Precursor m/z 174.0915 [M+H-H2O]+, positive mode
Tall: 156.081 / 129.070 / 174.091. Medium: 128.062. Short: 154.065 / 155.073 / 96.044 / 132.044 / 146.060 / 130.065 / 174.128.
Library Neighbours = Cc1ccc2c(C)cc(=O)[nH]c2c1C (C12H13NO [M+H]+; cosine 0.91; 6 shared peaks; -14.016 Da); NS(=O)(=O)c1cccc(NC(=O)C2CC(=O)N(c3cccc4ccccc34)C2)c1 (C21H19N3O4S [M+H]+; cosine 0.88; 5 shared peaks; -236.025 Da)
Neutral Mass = 191.0946
Formula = C11H13NO2
Fragments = 156.081 C11H10N+; 155.073 C11H9N+; 129.070 C10H9+; 128.062 C10H8+
Smiles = O=C(O)c1ccccc1N1CCCC1
Instrument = Orbitrap ID-X
Collision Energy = 30% (normalized)
